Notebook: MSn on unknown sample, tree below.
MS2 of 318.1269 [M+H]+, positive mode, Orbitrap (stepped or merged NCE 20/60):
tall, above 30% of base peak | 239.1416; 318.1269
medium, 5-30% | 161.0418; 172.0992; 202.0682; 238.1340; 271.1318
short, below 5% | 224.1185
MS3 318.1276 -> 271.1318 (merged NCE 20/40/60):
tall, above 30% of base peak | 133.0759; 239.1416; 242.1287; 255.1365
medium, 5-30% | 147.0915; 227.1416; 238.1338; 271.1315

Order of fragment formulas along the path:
C16H20N3O2S+ -(CH3S)-> C15H17N3O2+
- Deduce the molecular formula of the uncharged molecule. C16H19N3O2S
- SMILES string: c1cc(Nc2cc(CC)nc(C3CC3)n2)ccc1S(C)(=O)=O
